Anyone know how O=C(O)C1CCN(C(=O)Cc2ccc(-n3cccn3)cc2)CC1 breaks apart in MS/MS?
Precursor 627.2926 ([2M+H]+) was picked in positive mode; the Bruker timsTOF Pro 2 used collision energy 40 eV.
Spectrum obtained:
strong (>30%): 314.150 [C17H20N3O3+]
medium (5-30%): 112.076 [C6H10NO+] 296.140 [C17H18N3O2+] 157.076 [C10H9N2+]
weak (<5%): 185.070 [C11H9N2O+] 130.086 [C6H12NO2+]
CCS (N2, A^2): 235.0
